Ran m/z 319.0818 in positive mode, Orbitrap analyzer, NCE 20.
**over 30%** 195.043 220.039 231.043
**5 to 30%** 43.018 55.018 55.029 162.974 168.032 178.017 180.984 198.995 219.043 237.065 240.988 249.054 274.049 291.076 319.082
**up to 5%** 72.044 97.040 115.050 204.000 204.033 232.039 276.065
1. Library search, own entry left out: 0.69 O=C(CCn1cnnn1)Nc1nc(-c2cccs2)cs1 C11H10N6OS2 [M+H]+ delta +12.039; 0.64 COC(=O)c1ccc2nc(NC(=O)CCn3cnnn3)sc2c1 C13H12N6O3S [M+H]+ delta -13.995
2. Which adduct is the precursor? [M+H]+
3. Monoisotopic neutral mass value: 318.0744
4. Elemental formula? C12H11ClN8O
5. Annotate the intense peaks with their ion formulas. 231.043 C11H8ClN4+, 220.039 C9H7ClN5+, 195.043 C8H8ClN4+
6. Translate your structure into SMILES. C(CC(=O)Nc1cc(Cl)ccc1-n1cncn1)n1cnnn1
